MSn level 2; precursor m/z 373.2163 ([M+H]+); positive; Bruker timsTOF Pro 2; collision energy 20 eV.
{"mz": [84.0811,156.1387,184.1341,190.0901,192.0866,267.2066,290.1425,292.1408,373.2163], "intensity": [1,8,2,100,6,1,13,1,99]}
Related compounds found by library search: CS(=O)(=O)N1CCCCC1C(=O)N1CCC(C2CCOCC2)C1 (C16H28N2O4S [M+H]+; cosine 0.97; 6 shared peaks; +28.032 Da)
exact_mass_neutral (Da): 372.2083
Provide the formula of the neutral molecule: C18H32N2O4S
How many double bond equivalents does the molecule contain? 4
Structure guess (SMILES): CCCS(=O)(=O)N1CCCCC1C(=O)N1CCCC2(CCOCC2)C1
